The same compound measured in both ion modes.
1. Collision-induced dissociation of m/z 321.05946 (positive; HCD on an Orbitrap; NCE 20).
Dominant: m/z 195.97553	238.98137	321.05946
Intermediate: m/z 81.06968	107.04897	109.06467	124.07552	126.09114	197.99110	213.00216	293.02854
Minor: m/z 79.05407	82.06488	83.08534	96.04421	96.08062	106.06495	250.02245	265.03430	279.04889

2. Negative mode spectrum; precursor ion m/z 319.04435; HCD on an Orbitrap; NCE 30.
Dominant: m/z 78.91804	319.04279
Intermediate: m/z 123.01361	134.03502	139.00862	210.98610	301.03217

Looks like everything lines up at 320.0522 from 321.05946 as [M+H]+; 320.0516 from 319.04435 as [M-H]- neutral.
Formula	C15H17BrN2O
Fragments	from the [M+H]+ precursor, 293.02854 C13H14BrN2O+; 238.98137 C9H8BrN2O+; 197.99110 C8H9BrN+; 195.97553 C8H7BrN+; 81.06968 C6H9+
Smiles	O=C(NN=C(C)c1ccc(Br)cc1)C1CC12CCC2
